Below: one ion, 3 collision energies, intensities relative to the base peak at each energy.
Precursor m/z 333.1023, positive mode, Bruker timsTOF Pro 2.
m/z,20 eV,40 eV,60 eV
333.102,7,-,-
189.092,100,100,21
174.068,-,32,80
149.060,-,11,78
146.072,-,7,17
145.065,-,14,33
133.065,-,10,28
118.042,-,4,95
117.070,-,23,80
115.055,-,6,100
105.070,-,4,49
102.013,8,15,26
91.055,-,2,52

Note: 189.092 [C12H13O2+] is the top peak at low CE, replaced by 115.055 [C9H7+] once the energy is high.
Determine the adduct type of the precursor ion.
[M+H]+
Write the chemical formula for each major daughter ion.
189.092 C12H13O2+, 149.060 C9H9O2+, 145.065 C10H9O+, 133.065 C9H9O+, 117.070 C9H9+, 115.055 C9H7+, 105.070 C8H9+, 102.013 C2H4N3S+
Assigned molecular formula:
C15H16N4O3S
Annotation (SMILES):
C1CC1C(NC(=O)Nc1cnns1)c1ccc2c(c1)OCCO2
